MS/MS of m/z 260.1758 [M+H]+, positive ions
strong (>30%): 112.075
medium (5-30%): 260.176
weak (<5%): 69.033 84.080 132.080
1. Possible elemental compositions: C15H21N3O (+0.2 ppm), C12H22FN3O2 (-4.2 ppm)
2. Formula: C15H21N3O
3. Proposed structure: O=C1CCCN1CCN1CCCC1c1cccnc1
4. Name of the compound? 1-{2-[2-(pyridin-3-yl)pyrrolidin-1-yl]ethyl}pyrrolidin-2-one
5. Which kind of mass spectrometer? Orbitrap ID-X
6. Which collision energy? 30% (normalized)
